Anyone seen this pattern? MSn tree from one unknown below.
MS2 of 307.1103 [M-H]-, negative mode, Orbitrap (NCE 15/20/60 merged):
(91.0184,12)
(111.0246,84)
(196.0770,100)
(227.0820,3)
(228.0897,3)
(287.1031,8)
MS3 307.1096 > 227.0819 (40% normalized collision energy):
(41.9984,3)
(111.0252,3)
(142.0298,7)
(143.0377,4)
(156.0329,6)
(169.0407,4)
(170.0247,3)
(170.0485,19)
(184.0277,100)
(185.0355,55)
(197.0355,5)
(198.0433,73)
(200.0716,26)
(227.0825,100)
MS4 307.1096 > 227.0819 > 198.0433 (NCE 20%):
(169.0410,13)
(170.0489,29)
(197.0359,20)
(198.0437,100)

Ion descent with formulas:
C15H16FN2O4- -(C2H5FO2)-> C13H11N2O2- -(C2H5)-> C11H6N2O2-
What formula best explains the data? C15H17FN2O4. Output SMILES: CCCN(C(=O)c1c(O)cccc1F)C1CC(=O)N(C)C1=O.
